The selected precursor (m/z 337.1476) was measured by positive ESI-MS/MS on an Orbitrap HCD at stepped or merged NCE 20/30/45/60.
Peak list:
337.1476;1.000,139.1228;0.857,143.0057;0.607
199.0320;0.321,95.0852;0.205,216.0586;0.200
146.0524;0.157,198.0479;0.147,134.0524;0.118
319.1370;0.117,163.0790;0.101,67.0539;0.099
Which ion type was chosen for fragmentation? [M+H]+. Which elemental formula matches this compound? C18H22ClFN2O. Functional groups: secondary amine, nitrile, benzene ring, aryl fluoride, aryl chloride. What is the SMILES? CC1(C#N)CCC(NC2CCOC2c2ccc(Cl)c(F)c2)CC1.
